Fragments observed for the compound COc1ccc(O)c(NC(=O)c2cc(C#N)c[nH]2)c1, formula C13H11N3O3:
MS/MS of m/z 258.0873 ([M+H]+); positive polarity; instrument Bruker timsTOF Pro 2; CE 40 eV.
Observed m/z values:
strong (>30%): 140.0711 [C7H10NO2+] 123.0445 [C7H7O2+] 122.0607 [C7H8NO+] 119.0246 [C6H3N2O+] 95.0498 [C6H7O+]
medium (5-30%): 107.0372 [C6H5NO+] 91.0297 [C5H3N2+]
weak (<5%): 79.0422 [C5H5N+]
